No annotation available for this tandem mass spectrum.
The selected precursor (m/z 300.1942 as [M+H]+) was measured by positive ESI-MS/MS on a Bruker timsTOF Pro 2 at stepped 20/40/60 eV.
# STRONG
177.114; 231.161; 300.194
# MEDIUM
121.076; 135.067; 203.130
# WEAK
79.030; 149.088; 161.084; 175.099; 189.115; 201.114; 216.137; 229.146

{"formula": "C15H21N7", "smiles": "c1nc(N2CCCC2)cc(N2CCC(n3cncn3)CC2)n1"}
